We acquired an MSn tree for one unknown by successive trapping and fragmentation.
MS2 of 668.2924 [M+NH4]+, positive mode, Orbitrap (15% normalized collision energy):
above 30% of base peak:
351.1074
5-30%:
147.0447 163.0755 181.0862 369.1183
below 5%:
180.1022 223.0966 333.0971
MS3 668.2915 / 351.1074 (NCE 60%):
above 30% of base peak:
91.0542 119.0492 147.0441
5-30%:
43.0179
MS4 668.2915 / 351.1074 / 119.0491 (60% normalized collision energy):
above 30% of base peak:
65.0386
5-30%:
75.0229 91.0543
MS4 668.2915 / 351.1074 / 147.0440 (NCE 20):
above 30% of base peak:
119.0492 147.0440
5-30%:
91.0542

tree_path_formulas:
C32H46NO14+, minus C15H27NO6 gives C17H19O8+, minus C9H12O7 gives C8H7O+
C32H46NO14+, minus C15H27NO6 gives C17H19O8+, minus C8H12O6 gives C9H7O2+
Formula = C32H42O14
Class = Terpene glycosides
Smiles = CC(=O)OCC1(O)CCC2C(COC3OC(CO)C(O)C(O)C3OC(=O)C=Cc3ccc(O)cc3)=COC(OC(=O)CC(C)C)C21
